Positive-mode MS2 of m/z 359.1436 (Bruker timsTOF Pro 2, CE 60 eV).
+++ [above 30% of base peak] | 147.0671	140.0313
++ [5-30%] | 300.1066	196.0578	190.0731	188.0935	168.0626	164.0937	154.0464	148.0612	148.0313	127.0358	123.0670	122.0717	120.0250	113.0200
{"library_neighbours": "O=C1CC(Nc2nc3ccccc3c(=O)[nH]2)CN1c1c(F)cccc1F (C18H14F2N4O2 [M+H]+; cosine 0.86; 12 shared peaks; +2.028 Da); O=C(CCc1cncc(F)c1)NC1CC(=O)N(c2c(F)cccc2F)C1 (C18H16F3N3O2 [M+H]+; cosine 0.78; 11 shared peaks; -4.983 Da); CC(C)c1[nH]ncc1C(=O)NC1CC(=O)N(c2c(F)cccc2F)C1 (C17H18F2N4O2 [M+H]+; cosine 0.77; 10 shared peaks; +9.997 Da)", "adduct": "[M+H]+", "candidate_formulas": "C19H20ClFN4 (+0.8 ppm), C17H16F2N6O (+2.7 ppm), C11H27ClN6OS2 (-3.6 ppm), C21H20F2O3 (-4.8 ppm); 87 CHNOPSFCl formulas within 10 ppm", "formula": "C17H16F2N6O", "rdbe": "12", "smiles": "c12cnn(C)c1nc(C)nc2NC1CC(=O)N(c2c(F)cccc2F)C1", "name": "1-(2,6-difluorophenyl)-4-({1,6-dimethyl-1H-pyrazolo[3,4-d]pyrimidin-4-yl}amino)pyrrolidin-2-one"}
